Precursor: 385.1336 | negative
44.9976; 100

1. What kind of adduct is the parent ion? [M+HCOO]-
2. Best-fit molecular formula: C18H20N4OS
3. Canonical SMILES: Cn1cc(-c2ccc(CCNC(=O)NCc3ccccc3)s2)cn1
4. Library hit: 1-benzyl-3-{2-[5-(1-methyl-1H-pyrazol-4-yl)thiophen-2-yl]ethyl}urea
5. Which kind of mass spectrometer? Orbitrap ID-X
6. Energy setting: merged NCE 15/20/60
